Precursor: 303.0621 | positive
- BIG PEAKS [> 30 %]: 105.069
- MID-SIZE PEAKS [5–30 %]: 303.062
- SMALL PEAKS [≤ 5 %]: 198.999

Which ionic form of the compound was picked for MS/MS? [M+H]+
Neutral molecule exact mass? 302.0548
Candidate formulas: C9H13F3N2O4S (0.0 ppm), C8H16Cl2N4O4 (-0.1 ppm), C15H14N2OS2 (+0.2 ppm), C12H10ClF3N4 (+0.7 ppm); 29 CHNOPSFCl formulas within 5 ppm
Candidate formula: C15H14N2OS2
Give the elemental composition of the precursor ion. C15H15N2OS2+
Annotate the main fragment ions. 198.999 C7H7N2OS2+; 105.069 C8H9+
What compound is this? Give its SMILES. Cn1c(SCCc2ccccc2)nc2ccsc2c1=O
Instrument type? Orbitrap ID-X
Collision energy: 20% (normalized)
